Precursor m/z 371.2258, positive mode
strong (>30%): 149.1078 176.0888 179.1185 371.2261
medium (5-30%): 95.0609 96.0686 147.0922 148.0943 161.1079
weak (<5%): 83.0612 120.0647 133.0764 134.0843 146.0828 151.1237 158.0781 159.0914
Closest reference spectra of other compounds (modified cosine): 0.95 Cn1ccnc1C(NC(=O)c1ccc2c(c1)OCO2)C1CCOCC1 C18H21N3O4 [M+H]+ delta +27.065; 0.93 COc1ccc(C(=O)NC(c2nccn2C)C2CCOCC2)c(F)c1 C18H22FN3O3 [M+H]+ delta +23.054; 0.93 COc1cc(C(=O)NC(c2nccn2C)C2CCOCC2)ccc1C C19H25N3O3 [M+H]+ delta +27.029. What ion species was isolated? [M+H]+. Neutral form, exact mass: 370.2180. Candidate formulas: C18H28F2N4O2 (+1.3 ppm), C15H35ClN4O2S (+4.3 ppm), C19H37Cl2FO (-5.5 ppm), C17H36Cl2N2O2 (+8.5 ppm); 46 CHNOPSFCl formulas within 10 ppm. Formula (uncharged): C18H28F2N4O2. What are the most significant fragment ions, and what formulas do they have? 179.1185 C10H15N2O+, 176.0888 C8H12F2NO+, 149.1078 C9H13N2+, 148.0943 C7H12F2N+, 147.0922 C9H11N2+. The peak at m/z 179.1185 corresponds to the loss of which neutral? C8H14F2N2O. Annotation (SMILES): Cn1ccnc1C(NC(=O)C1CCN(CC(F)F)CC1)C1CCOCC1. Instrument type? Bruker timsTOF Pro 2. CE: 20/40/60 eV combined. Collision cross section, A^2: 182.5.
